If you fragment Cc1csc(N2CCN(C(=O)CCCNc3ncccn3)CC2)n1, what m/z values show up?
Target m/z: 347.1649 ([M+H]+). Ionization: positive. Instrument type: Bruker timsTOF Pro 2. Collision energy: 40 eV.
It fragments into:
96.057 13
108.057 4
112.077 7
114.038 2
136.087 4
141.049 19
146.072 11
164.083 50
167.065 100
168.062 29
184.091 16
208.091 3
252.117 26
